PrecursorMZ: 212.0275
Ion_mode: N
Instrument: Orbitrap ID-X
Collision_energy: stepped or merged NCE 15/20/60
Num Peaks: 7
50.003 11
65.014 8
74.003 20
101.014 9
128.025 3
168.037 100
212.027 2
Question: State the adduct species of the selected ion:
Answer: [M-H]-
Question: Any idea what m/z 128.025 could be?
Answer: C7H2N3-
Question: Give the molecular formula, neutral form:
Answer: C8H5F2N3O2
Question: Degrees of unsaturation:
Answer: 7
Question: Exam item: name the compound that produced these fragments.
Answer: 5-(DIFLUOROMETHYL)PYRAZOLO[1,5-A]PYRIMIDINE-2-CARBOXYLIC ACID
Question: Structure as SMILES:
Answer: O=C(O)c1cc2nc(C(F)F)ccn2n1
